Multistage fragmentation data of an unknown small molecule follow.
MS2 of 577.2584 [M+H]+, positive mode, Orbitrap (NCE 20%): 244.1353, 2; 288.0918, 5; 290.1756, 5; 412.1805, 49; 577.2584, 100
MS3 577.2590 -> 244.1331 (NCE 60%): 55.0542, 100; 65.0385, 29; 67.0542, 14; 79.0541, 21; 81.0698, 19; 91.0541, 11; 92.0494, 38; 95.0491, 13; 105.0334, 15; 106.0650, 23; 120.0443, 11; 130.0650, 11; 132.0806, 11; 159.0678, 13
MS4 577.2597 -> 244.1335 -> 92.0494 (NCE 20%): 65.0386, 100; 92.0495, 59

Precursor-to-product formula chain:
C30H37N6O4S+ -(C15H19N5O2S)-> C15H18NO2+ -(C9H12O2)-> C6H6N+
FORMULA	C30H36N6O4S
SMILES	CCOC(=O)c1cccc(NC(=O)CCCCCCCSc2nnc(Cc3nn(C)c(=O)c4ccccc34)n2C)c1
NAME	IL-15-IN-1
